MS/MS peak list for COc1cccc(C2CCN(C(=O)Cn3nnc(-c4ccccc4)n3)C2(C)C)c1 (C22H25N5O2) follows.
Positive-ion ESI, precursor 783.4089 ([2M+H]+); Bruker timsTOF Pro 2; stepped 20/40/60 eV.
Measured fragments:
<mz>176.0839 204.1380 336.2073 364.2032 392.2083</mz>
<abundance>7 7 4 100 81</abundance>
<label>"" "C13H18NO+" "" "" "C22H26N5O2+"</label>
